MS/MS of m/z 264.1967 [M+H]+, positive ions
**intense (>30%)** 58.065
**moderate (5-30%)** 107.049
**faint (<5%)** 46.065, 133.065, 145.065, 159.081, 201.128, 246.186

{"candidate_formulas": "C9H25N7S (+0.8 ppm), C13H26FNO3 (-0.9 ppm), C16H25NO2 (+3.4 ppm)", "formula": "C16H25NO2", "fragments": "133.065 C9H9O+; 107.049 C7H7O+; 58.065 C3H8N+", "class": "Organic oxygen compounds > Organooxygen compounds > Alcohols and polyols", "smiles": "CN(C)CC(c1ccc(O)cc1)C1(O)CCCCC1", "name": "Desvenlafaxine", "instrument": "Orbitrap ID-X", "collision_energy": "NCE 30"}
